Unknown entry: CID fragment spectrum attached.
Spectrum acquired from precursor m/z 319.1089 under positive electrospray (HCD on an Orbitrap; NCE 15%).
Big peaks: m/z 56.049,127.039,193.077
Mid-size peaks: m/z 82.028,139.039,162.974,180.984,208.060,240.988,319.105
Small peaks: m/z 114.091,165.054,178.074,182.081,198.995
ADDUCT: [M+H]+
FORMULA: C16H15FN2O4
SMILES: C1C(Oc2cc(C)oc(=O)c2)CN1C(=O)Nc1ccccc1F
